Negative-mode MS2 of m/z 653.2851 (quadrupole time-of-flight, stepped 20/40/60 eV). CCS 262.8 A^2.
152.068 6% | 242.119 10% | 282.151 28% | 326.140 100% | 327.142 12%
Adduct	[2M-H]-
Formula	C19H21NO4
Groups	carboxylic acid; amide; benzene ring; furan
Smiles	CCCN(C(=O)c1cc(C(=O)O)co1)C1CCc2ccccc2C1
